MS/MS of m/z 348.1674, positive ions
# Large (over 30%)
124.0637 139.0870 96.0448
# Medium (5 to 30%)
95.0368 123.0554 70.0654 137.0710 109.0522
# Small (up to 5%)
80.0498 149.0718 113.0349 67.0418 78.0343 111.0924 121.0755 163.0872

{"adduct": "[M+H]+", "formula": "C16H21N5O4", "precursor_ion": "C16H22N5O4+", "fragments": "139.0870 C7H11N2O+, 123.0554 C6H7N2O+, 96.0448 C5H6NO+", "groups": "amide, imide, urea, pyridine, pyrrolidine", "smiles": "CN(C)c1ncccc1OC1CCN(C(=O)CN2CC(=O)NC2=O)C1", "instrument": "Bruker timsTOF Pro 2", "collision_energy": "60 eV", "ccs": "174.3"}
